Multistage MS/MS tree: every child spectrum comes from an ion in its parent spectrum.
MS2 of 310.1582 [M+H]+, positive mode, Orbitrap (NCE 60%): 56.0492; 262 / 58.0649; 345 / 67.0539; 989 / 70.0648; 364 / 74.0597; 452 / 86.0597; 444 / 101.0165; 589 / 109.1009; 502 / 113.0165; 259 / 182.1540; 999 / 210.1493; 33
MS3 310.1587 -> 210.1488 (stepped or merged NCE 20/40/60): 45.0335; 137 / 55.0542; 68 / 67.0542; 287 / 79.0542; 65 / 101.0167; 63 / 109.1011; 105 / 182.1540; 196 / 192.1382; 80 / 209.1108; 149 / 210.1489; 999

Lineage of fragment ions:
C15H24N3O2S+ -(C3H4N2S)-> C12H20NO2+
formula: C15H23N3O2S
smiles: O=C(CN1CCOC2(CCCCCC2)C1)Nc1nccs1
